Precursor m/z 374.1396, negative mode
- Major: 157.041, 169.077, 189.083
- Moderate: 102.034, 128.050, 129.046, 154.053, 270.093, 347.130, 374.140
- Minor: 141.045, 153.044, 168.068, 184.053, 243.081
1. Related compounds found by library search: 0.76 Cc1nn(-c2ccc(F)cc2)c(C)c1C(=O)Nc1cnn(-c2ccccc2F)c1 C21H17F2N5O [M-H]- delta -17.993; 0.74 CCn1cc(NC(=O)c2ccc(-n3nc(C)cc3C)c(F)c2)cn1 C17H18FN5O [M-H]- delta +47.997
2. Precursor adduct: [M-H]-
3. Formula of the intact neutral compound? C21H18FN5O
4. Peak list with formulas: 189.083 C11H10FN2-; 169.077 C11H9N2-; 141.045 C9H5N2-; 128.050 C9H6N-
5. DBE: 15
6. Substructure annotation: amide, benzene ring, pyrazole, aryl fluoride
7. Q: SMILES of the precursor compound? Cc1cc(C)n(-c2ccc(C(=O)Nc3cnn(-c4ccccc4)c3)cc2F)n1
8. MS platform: Bruker timsTOF Pro 2
9. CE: 40 eV
10. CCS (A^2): 222.2
